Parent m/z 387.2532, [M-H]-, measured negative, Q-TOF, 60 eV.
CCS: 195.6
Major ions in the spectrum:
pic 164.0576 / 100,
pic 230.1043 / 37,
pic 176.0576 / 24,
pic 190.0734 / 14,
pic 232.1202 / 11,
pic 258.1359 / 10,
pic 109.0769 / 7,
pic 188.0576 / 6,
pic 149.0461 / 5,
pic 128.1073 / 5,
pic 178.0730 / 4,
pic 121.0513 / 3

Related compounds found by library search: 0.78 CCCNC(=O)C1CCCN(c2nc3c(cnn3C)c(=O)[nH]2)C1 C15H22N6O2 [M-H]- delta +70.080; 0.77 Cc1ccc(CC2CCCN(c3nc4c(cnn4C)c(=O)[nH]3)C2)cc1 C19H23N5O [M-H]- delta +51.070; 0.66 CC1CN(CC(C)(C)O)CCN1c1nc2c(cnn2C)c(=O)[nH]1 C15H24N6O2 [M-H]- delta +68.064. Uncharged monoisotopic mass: 388.2587. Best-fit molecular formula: C20H32N6O2. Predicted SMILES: Cn1ncc2c(=O)[nH]c(N3CCCC(C(C)NC(=O)C(C)(C)C(C)C)C3)nc21. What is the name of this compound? 2,2,3-trimethyl-N-[1-(1-{1-methyl-4-oxo-1H,4H,5H-pyrazolo[3,4-d]pyrimidin-6-yl}piperidin-3-yl)ethyl]butanamide.
